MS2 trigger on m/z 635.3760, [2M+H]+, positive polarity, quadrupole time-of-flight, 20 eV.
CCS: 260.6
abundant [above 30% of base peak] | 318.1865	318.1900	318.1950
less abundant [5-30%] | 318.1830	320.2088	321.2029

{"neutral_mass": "317.1852", "formula": "C16H23N5O2"}
